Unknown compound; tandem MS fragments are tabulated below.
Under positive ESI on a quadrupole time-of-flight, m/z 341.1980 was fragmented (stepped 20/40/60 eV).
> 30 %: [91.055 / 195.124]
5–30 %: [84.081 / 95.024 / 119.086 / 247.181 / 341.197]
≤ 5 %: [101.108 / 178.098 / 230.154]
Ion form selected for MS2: [M+H]+. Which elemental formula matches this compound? C19H24N4O2. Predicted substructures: amide, benzene ring, piperidine, pyrazole. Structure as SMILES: CCC(C(=O)N1CCC(NC(=O)c2cn[nH]c2)CC1)c1ccccc1.
